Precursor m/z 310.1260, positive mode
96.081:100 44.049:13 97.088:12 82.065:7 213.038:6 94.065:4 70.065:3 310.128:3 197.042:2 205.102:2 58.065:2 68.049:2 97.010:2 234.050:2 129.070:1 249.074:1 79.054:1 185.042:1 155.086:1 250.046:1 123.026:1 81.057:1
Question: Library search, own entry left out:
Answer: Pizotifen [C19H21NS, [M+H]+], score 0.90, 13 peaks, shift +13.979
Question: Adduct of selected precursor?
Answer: [M+H]+
Question: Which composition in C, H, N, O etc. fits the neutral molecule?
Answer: C19H19NOS
Question: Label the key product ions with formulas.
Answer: 213.038 C13H9OS+; 97.088 C6H11N+; 96.081 C6H10N+; 94.065 C6H8N+; 82.065 C5H8N+; 44.049 C2H6N+
Question: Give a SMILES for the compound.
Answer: s1ccc2c1C(=O)Cc1ccccc1C2=C1CCN(C)CC1
Question: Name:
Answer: ketotifen
Question: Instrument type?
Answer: Orbitrap ID-X
Question: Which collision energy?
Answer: 45% (normalized)
